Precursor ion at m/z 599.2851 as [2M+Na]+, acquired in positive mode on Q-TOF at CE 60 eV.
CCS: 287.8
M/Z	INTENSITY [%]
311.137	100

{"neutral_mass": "288.1474", "formula": "C16H20N2O3", "fragments": "311.137 C16H20N2NaO3+"}
